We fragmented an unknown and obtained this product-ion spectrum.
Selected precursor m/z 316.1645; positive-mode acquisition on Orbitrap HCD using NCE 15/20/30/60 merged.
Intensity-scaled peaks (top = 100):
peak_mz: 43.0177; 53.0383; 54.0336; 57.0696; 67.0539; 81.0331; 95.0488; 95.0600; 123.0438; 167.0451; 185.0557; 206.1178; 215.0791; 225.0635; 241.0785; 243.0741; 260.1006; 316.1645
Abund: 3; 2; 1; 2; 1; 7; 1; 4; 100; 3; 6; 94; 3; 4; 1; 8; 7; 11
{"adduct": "[M+H]+", "neutral_mass": "315.1583", "fragments": "206.1178 C12H16NO2+; 123.0438 C7H7O2+; 95.0600 C5H7N2+; 81.0331 C5H5O+; 43.0177 C2H3O+", "formula": "C17H21N3O3", "rdbe": "9", "groups": "amide, piperidine, furan", "smiles": "C1(Oc2ccc(C)nn2)CCCN(C(=O)c2cc(C)oc2C)C1"}
